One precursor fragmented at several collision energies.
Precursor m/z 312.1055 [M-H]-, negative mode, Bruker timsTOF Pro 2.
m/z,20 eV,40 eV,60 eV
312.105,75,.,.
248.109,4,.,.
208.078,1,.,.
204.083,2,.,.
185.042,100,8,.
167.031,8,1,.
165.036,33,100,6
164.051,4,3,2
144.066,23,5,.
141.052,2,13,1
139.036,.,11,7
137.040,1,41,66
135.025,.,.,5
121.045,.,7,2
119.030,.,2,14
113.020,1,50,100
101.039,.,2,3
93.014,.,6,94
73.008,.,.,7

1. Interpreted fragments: 144.066 C6H10NO3-, 141.052 C8H7F2-, 139.036 C8H5F2-, 119.030 C8H4F-, 113.020 C6H3F2-, 93.014 C6H2F-
2. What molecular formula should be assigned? C15H17F2NO4
3. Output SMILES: O=C(O)CC1CN(C(=O)CCc2cc(F)ccc2F)CCO1
